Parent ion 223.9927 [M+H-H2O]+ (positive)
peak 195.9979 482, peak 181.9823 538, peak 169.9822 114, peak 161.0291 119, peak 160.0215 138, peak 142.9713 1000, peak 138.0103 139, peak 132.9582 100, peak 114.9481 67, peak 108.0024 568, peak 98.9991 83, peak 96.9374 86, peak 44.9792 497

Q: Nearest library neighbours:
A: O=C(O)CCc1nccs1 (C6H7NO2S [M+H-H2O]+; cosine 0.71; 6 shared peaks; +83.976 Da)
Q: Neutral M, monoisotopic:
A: 240.9964
Q: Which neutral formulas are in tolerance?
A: C8H4FN3O3S (+1.0 ppm), C10H8ClNO2S (-1.8 ppm), C11F5N (+3.7 ppm); 11 CHNOPSFCl formulas within 5 ppm
Q: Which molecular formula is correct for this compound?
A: C10H8ClNO2S
Q: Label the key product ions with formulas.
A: 195.9979 C9H7ClNS+; 181.9823 C8H5ClNS+; 160.0215 C9H6NS+
Q: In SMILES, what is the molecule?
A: O=C(O)CCc1nc2cc(Cl)ccc2s1
Q: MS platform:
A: Orbitrap ID-X
Q: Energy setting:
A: 60% (normalized)
